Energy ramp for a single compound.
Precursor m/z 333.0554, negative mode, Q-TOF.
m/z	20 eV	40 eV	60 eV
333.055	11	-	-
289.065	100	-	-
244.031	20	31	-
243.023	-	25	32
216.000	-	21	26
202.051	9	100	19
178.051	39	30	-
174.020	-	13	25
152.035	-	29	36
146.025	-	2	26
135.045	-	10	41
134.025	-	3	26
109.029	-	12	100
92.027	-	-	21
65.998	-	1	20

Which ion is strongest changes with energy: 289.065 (C14H13N2O3S-) at the low end, 109.029 (C6H5O2-) at the high end.
{"adduct": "[M-H]-", "fragments": "289.065 C14H13N2O3S-; 243.023 C12H7N2O2S-; 178.051 C9H8NO3-; 152.035 C7H6NO3-; 146.025 C8H4NO2-; 135.045 C8H7O2-; 134.025 C7H4NO2-; 109.029 C6H5O2-", "formula": "C15H14N2O5S", "smiles": "O=C(O)c1csc(CCNC(=O)c2cccc3c2OCCO3)n1"}
